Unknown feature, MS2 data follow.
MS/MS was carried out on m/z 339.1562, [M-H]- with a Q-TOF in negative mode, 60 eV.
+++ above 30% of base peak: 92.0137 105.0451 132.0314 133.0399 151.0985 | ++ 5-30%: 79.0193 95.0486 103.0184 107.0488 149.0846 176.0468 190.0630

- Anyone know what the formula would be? C17H20N6O2
- Best-matching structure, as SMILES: C(=O)(c1cc(-c2ccco2)[nH]n1)N1CCC(c2nncn2CC)CC1
